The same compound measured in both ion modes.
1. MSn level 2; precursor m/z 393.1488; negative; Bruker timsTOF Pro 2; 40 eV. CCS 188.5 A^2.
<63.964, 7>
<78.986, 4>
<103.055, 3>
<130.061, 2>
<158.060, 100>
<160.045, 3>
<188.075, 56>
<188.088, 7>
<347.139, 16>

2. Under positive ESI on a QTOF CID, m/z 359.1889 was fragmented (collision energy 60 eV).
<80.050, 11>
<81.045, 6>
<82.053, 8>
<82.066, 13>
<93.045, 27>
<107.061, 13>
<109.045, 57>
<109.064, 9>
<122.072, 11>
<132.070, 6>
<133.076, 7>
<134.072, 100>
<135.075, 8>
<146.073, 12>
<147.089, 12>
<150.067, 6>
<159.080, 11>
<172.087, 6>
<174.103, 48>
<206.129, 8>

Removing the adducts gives 358.1794 from 393.1488 as [M+Cl]-, 358.1816 from 359.1889 as [M+H]+.
formula	C19H23FN4O2
fragments	from the [M+Cl]- precursor, 188.088 C12H11FN-, 188.075 C11H9FN2-, 158.060 C10H8NO-, 103.055 C8H7-
smiles	COC1CC(CNC(=O)Cc2ccccc2F)N(c2cc(C)ncn2)C1
